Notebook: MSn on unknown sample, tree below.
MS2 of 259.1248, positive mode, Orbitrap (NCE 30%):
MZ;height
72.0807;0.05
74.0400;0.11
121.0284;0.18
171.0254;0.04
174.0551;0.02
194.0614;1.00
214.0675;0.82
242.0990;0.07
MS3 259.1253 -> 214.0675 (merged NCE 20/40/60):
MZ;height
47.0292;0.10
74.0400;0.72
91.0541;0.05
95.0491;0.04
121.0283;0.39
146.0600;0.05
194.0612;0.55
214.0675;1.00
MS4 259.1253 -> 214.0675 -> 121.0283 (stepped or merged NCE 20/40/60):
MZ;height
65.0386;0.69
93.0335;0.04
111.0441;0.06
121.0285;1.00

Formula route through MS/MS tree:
C12H17F2N2O2+ -(C2H7N)-> C10H10F2NO2+ -(C3H5F2N)-> C7H5O2+
ADDUCT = [M+H]+
FORMULA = C12H16F2N2O2
SMILES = c1(OC(F)F)ccccc1C(=O)NCCNCC
